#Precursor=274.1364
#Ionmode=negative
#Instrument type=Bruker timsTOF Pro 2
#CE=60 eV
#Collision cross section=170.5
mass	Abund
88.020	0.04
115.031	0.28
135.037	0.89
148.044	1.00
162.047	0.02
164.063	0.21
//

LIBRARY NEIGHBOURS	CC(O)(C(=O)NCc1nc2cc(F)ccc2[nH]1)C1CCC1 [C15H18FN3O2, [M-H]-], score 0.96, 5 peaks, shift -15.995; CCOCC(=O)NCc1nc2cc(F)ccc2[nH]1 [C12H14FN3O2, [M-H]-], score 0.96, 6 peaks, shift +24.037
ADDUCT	[M-H]-
FORMULA	C15H18FN3O
FRAGMENTS	164.063 C8H7FN3-; 148.044 C8H5FN2-; 135.037 C7H4FN2-
SMILES	O=C(CCCC1CC1)NCc1nc2c(F)cccc2[nH]1
